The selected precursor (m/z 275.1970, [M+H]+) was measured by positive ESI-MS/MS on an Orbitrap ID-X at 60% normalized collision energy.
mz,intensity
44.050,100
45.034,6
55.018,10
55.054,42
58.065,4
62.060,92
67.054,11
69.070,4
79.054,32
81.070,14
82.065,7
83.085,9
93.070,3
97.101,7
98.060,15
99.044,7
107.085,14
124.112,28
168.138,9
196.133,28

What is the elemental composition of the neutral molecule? C13H26N2O4
Write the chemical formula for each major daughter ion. 196.133 C11H18NO2+, 124.112 C8H14N+, 107.085 C8H11+, 98.060 C5H8NO+, 79.054 C6H7+, 62.060 C2H8NO+, 55.054 C4H7+, 44.050 C2H6N+
Which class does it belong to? Organic nitrogen compounds > Organonitrogen compounds > Amines
So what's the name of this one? Adelmidrol
Inferred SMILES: O=C(CCCCCCCC(=O)NCCO)NCCO
